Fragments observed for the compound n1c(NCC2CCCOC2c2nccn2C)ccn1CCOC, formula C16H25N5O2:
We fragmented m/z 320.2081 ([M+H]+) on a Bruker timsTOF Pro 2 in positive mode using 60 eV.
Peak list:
high [above 30% of base peak] at m/z 95.061 107.061 121.077 122.082 149.108 167.119.
mid [5-30%] at m/z 83.062 96.069 111.056 120.069 133.077 134.084.
